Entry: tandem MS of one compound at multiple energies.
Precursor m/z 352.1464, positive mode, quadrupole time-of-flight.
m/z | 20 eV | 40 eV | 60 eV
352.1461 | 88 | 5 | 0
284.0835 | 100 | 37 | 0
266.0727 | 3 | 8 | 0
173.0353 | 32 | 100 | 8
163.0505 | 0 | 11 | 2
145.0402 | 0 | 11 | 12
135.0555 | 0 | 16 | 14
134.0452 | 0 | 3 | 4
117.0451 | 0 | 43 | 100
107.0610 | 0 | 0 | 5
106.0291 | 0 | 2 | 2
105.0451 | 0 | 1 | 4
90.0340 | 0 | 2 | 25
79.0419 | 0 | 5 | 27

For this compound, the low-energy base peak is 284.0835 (C15H11FN3O2+) and the high-energy base peak is 117.0451 (C7H5N2+).
Adduct: [M+H]+
Formula: C20H18FN3O2
Smiles: c1ccncc1-c1nc(C(=O)N(c2ccc(F)cc2)C2CCCC2)co1
